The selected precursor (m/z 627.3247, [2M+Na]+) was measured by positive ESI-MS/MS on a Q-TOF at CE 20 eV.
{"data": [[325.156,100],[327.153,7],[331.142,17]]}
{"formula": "C14H26N2O3S"}
